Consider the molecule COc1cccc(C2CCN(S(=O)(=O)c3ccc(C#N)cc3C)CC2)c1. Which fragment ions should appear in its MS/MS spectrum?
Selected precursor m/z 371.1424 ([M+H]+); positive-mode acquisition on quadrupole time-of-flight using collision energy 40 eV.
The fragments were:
83.0739:8
84.0832:3
89.0390:12
116.0498:100
117.0691:6
135.0801:17
144.0561:14
147.0804:20
148.0887:17
159.0815:5
162.1053:7
176.1076:59
180.0115:33
190.1231:27
209.0391:4
263.0840:7
